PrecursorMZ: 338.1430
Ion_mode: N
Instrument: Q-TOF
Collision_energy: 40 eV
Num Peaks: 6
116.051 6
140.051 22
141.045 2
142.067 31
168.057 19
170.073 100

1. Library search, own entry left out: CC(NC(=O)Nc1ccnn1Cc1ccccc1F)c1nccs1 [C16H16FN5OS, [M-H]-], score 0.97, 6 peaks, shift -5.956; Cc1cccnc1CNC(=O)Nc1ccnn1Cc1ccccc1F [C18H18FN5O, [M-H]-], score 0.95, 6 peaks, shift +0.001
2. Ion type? [M-H]-
3. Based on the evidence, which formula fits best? C18H18FN5O
4. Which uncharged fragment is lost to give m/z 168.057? C8H11FN2O
5. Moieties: urea, benzene ring, pyridine, pyrazole, aryl fluoride
6. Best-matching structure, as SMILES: CC(NC(=O)Nc1ccnn1Cc1ccccc1F)c1ccncc1
